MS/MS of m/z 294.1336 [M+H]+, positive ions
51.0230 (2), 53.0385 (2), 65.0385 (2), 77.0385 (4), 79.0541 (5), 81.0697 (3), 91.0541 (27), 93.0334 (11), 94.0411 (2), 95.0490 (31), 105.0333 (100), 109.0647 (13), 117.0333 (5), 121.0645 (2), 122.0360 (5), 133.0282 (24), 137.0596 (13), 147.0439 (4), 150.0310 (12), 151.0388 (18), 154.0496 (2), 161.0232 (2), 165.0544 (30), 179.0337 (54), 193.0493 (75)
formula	C15H19NO5
fragments	193.0493 C10H9O4+; 179.0337 C9H7O4+; 165.0544 C9H9O3+; 151.0388 C8H7O3+; 133.0282 C8H5O2+; 105.0333 C7H5O+; 95.0490 C6H7O+; 91.0541 C7H7+
diagnostic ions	105.0333 = benzoyl
smiles	COc1cc(C)c(C(=O)NCC2CCCO2)cc1C(=O)O
instrument	Orbitrap ID-X
collision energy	60% (normalized)
